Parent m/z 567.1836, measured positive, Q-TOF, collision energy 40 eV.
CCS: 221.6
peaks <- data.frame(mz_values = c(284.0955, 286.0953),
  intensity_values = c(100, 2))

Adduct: [2M+H]+
Neutral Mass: 283.0878
Formula: C13H17NO4S
Fragments: 284.0955 C13H18NO4S+
Rdbe: 6
